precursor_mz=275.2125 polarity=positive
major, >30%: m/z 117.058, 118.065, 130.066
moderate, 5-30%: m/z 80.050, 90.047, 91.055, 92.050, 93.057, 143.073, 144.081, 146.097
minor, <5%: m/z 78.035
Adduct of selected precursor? [M+H]+. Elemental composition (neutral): C17H26N2O. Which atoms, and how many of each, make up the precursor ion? C17H27N2O+. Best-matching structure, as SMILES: CC1CCCC1(O)CNC(c1ccccn1)C1CCC1. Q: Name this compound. 1-({[cyclobutyl(pyridin-2-yl)methyl]amino}methyl)-2-methylcyclopentan-1-ol. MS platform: Bruker timsTOF Pro 2. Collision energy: 60 eV. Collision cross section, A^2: 167.5.
